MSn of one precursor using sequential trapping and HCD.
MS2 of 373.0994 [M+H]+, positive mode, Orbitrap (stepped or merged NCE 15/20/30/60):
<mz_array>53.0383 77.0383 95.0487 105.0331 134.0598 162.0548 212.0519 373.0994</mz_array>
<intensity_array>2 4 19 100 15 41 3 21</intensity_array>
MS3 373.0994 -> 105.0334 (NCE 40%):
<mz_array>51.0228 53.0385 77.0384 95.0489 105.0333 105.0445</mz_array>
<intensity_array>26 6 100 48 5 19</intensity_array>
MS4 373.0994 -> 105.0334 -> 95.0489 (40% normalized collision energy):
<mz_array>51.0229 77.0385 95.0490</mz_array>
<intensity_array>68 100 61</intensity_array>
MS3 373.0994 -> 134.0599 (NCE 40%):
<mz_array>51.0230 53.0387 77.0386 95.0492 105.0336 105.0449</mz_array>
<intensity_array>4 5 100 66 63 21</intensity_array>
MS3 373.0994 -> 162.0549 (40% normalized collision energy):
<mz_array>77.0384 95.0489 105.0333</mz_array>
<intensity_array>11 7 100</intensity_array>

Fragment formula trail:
C19H15F2N2O4+ -(C12H10F2N2O3)-> C7H5O+
C19H15F2N2O4+ -(C11H7F2NO3)-> C8H8NO+
C19H15F2N2O4+ -(C10H7F2NO2)-> C9H8NO2+
{"formula": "C19H14F2N2O4", "smiles": "O=C(CNC(=O)c1ccccc1)OCc1cc(-c2ccc(F)cc2F)on1"}
